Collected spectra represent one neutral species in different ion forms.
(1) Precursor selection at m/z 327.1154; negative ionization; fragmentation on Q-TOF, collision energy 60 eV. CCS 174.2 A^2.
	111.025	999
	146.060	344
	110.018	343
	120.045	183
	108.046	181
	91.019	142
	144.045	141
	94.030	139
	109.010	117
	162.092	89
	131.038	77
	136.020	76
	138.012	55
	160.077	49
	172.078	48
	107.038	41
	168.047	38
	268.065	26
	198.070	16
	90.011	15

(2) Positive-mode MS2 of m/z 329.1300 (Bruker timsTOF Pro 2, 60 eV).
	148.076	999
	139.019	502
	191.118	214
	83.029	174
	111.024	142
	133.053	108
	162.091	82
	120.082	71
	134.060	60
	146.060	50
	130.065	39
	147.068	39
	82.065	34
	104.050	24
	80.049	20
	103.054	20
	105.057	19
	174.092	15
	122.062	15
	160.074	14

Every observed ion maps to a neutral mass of 328.1227 from 327.1154 as [M-H]-; 328.1227 from 329.1300 as [M+H]+.
Formula: C18H17FN2O3
Fragments: from the [M+H]+ precursor, 191.118 C11H15N2O+, 148.076 C9H10NO+, 139.019 C7H4FO2+, 111.024 C6H4FO+, 83.029 C5H4F+
Smiles: O=C(c1ccc(F)cc1O)N1CC2CC(C1)c1cccc(=O)n1C2
